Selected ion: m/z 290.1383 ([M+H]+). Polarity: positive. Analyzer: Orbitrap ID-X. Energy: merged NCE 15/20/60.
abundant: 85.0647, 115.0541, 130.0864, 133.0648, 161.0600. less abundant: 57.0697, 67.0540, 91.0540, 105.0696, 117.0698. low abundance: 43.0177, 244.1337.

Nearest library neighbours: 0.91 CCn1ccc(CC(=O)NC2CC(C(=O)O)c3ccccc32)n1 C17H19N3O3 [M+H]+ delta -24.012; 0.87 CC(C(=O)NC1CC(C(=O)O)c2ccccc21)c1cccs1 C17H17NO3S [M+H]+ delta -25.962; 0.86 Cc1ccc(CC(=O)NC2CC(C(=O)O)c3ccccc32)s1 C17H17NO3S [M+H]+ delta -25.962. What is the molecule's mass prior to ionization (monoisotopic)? 289.1314. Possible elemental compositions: C16H19NO4 (-1.3 ppm), C7H21FN5O4P (-1.7 ppm), C9H19N7O2S (-3.7 ppm), C6H21Cl2N9 (+4.6 ppm); 13 CHNOPSFCl formulas within 5 ppm. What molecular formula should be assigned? C16H19NO4. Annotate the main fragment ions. 161.0600 C10H9O2+; 133.0648 C9H9O+; 130.0864 C6H12NO2+; 115.0541 C9H7+; 85.0647 C5H9O+. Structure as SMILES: O=C(NC1(C(=O)O)CCc2ccccc21)C1CCCCO1. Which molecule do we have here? 1-(oxane-2-amido)-2,3-dihydro-1H-indene-1-carboxylic acid.
